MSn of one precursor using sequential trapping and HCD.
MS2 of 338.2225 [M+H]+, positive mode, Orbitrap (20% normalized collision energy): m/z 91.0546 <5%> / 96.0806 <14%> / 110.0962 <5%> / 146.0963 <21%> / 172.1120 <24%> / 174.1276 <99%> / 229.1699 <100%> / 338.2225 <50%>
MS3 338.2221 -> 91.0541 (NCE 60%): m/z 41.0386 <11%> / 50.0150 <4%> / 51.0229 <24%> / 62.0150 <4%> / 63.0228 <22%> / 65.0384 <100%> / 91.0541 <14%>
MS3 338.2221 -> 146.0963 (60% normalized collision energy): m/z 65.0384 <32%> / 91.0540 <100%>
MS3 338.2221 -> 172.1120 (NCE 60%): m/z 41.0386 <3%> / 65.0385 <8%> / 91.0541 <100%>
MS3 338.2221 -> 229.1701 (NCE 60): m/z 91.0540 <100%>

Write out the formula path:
C21H28N3O+ -(C14H21N3O)-> C7H7+
C21H28N3O+ -(C11H16N2O)-> C10H12N+
C21H28N3O+ -(C9H14N2O)-> C12H14N+
C21H28N3O+ -(C6H7NO)-> C15H21N2+
formula	C21H27N3O
smiles	C1CN(Cc2ccccc2)CCC1N1CC(Oc2ccnc(C)c2)C1
